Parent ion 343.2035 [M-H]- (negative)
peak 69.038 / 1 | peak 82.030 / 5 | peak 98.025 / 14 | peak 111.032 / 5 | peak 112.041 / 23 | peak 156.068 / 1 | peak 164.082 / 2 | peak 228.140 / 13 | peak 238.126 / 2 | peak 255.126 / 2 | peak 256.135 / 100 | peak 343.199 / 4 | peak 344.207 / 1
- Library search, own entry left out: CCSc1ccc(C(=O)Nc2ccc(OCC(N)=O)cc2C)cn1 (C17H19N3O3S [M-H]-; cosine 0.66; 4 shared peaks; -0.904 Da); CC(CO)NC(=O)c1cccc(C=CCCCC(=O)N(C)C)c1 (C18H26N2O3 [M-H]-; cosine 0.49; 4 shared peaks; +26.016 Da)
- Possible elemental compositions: C20H28N2O3 (+2.3 ppm), C18H25FN6 (-4.9 ppm), C20H31ClF2 (+7.4 ppm); 26 CHNOPSFCl formulas within 10 ppm
- Molecular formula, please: C20H28N2O3
- Report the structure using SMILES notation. COCCN1CC(C(=O)NCC2(C)CCCc3ccccc32)CC1=O
- Which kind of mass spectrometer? Bruker timsTOF Pro 2
- CE: 40 eV
- Collision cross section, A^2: 191.1
